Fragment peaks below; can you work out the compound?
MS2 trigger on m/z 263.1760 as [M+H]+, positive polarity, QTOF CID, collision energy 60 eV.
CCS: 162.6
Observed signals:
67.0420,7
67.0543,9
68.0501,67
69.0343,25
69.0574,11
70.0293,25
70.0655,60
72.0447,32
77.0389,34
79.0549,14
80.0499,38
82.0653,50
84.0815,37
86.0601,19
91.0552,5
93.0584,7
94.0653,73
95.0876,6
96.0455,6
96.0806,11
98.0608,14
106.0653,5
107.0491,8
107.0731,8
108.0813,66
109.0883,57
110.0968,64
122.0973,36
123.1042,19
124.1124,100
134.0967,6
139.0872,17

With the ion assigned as [M+H]+, the free molecule has mass 263.1760 - 1.0073 = 262.1687.
Considering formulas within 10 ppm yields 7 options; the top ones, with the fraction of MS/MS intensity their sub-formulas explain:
C8H22N8S -0.3 ppm, 79%
C12H23FN2O3 -2.1 ppm, 67%
C15H22N2O2 +2.3 ppm, 99%
C10H23ClN6 +5.5 ppm, 53%
C8H19FN8O +8.2 ppm, 94%
Assigned: C15H22N2O2; ppm error +2.3; rings + double bonds 6.
Assigned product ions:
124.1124 C8H14N+, loss of C7H9NO2
110.0968 C7H12N+, loss of C8H11NO2
108.0813 C7H10N+, loss of C8H13NO2
94.0653 C6H8N+, loss of C9H15NO2
68.0501 C4H6N+, loss of C11H17NO2
Interpreted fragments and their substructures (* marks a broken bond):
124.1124 *C1CCN(CC(*)(C)C)C1
68.0501 *C1CCN(*)C1
Solution: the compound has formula C15H22N2O2 and SMILES CC(C)(CN1CCC(C(N)=O)C1)Oc1ccccc1.
